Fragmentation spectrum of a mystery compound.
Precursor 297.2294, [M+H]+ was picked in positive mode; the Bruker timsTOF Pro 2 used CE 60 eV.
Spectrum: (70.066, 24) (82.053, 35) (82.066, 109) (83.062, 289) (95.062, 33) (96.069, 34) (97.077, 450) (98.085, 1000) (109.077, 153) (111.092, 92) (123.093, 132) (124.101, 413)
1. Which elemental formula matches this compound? C15H28N4O2
2. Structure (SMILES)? CCC(C)C(CN1CCN(C)C(c2nc(C)no2)C1)OC
